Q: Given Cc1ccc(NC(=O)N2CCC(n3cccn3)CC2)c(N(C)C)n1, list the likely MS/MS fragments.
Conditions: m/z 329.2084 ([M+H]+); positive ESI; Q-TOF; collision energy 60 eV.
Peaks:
#Mass | Abund | ion
178.098 | 0.23 | C9H12N3O+
176.082 | 0.04 | C9H10N3O+
163.074 | 0.67 | 
162.066 | 0.12 | C8H8N3O+
150.103 | 0.05 | C8H12N3+
148.087 | 0.13 | C8H10N3+
135.056 | 1.00 | C7H7N2O+
134.072 | 0.51 | C7H8N3+
134.048 | 0.26 | 
108.069 | 0.37 | C6H8N2+
107.061 | 0.07 | C6H7N2+
106.053 | 0.06 | C6H6N2+
105.045 | 0.07 | C6H5N2+
92.050 | 0.02 | C6H6N+
84.081 | 0.05 | C5H10N+
81.058 | 0.02 | C5H7N+
80.050 | 0.03 | C5H6N+
CCS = 182.2
